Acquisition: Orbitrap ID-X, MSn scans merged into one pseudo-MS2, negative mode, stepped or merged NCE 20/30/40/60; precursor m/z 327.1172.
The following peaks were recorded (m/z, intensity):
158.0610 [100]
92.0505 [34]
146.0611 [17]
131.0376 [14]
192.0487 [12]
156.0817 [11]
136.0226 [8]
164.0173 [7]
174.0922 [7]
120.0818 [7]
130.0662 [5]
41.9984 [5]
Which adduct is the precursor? [M-H]-
Deduce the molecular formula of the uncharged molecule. C18H20N2O2S
Structural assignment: Cc1ccc(NC(=O)CSCC(=O)Nc2ccccc2)c(C)c1
